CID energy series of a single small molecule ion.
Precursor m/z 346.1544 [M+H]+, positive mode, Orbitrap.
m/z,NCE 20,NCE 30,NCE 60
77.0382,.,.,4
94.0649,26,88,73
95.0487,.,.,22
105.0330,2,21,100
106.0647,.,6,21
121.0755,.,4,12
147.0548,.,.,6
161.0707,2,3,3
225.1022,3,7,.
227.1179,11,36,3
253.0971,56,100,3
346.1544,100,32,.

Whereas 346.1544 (C21H20N3O2+) is the most intense fragment under gentle conditions, 105.0330 (C7H5O+) prevails under harsh ones.
Fragments	253.0971 C15H13N2O2+, 227.1179 C14H15N2O+, 121.0755 C7H9N2+, 106.0647 C7H8N+, 105.0330 C7H5O+, 94.0649 C6H8N+
Formula	C21H19N3O2
Smiles	Cc1cc(NC(=O)Nc2ccccc2)ccc1NC(=O)c1ccccc1
